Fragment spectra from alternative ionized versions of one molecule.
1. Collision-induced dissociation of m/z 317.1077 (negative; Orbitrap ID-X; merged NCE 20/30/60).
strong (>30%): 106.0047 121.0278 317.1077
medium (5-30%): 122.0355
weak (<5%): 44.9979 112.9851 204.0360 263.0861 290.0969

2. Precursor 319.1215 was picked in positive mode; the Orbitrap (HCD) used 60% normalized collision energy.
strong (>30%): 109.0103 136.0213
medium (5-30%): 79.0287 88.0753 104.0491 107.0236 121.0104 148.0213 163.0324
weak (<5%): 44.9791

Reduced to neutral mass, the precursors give 318.1150 from 317.1077 as [M-H]-, 318.1142 from 319.1215 as [M+H]+.
Formula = C15H18N4O2S
Fragments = from the [M+H]+ precursor, 148.0213 C8H6NS+, 136.0213 C7H6NS+, 121.0104 C7H5S+, 109.0103 C6H5S+, 88.0753 C4H10NO+
Smiles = Cc1nc(C#N)c(NCC(c2cccs2)N2CCOCC2)o1
